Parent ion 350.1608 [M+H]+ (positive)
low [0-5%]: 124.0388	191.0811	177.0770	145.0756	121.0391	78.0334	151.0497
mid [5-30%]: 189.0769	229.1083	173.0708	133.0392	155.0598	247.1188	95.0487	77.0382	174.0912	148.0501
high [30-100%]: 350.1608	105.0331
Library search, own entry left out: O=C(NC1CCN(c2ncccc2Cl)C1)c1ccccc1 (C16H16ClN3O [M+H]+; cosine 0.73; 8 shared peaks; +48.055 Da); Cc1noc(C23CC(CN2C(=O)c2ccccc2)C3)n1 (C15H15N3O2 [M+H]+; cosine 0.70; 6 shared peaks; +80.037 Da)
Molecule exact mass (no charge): 349.1539
Formula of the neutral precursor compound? C19H19N5O2
Which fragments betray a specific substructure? 105.0331 = benzoyl; 77.0382 = phenyl
Enter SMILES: Cc1noc(-c2cccnc2N2CCC(NC(=O)c3ccccc3)C2)n1
Instrument: Orbitrap ID-X
Collision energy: NCE 20/30/60 merged
